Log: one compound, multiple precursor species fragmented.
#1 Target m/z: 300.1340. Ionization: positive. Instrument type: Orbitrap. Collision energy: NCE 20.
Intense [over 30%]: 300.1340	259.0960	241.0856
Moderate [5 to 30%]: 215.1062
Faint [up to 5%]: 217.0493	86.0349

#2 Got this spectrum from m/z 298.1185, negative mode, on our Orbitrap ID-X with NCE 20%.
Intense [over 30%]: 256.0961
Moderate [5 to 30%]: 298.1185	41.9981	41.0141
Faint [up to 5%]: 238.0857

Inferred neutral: 299.1267 from 300.1340 as [M+H]+, 299.1258 from 298.1185 as [M-H]-
1. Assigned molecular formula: C11H18ClN7O
2. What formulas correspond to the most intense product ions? from the [M+H]+ precursor, 241.0856 C10H14ClN4O+, 215.1062 C9H16ClN4+
3. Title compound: EIPA
4. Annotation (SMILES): CCN(c1nc(N)c(C(=O)N=C(N)N)nc1Cl)C(C)C
